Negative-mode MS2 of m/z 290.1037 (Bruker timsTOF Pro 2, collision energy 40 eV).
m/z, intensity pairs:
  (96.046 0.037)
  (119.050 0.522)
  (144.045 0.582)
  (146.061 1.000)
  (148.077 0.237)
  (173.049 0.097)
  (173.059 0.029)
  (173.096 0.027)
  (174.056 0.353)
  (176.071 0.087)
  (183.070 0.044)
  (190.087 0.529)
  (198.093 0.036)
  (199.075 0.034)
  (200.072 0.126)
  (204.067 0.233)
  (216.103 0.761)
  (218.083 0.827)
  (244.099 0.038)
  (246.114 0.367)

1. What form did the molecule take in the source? [M-H]-
2. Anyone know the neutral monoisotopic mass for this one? 291.1107
3. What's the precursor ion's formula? C15H16NO5-
4. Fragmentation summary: 218.083 C12H12NO3-; 216.103 C13H14NO2-; 190.087 C11H12NO2-; 146.061 C9H8NO-; 144.045 C9H6NO-
5. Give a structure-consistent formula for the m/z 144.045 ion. C9H6NO-
6. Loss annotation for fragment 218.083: C3H4O2
7. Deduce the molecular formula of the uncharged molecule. C15H17NO5
8. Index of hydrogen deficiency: 8
9. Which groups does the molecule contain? carboxylic acid; amide; benzene ring
10. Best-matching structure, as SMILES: O=C(NC(C(=O)O)c1ccc2c(c1)CCO2)C1CCCO1
